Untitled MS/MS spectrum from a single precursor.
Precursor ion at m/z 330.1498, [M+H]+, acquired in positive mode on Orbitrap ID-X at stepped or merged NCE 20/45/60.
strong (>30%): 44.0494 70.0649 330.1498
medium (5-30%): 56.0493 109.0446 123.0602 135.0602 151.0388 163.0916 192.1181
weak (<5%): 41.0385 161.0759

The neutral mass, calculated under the [M+H]+ assumption, is 330.1498 - 1.0073 = 329.1425 Da.
Elemental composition C19H20FNO3 (-0.6 ppm, RDBE 10), picked from 24 formulas within 5 ppm.
Consistent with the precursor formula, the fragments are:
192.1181 C12H15FN+, loss of C7H6O3
135.0602 C9H8F+, loss of C10H13NO3
109.0446 C7H6F+, loss of C12H15NO3; fluorobenzyl
70.0649 C4H8N+, loss of C15H13FO3
44.0494 C2H6N+, loss of C17H15FO3
Substructures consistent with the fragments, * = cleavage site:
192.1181 *CC1CNCCC1c1ccc(F)cc1
135.0602 *CCC(*)c1ccc(F)cc1
109.0446 *C(*)c1ccc(F)cc1
Compound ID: paroxetine; molecular formula C19H20FNO3; SMILES Fc1ccc(C2CCNCC2COc2ccc3c(c2)OCO3)cc1
Assigned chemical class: Piperidines / Phenylpiperidines
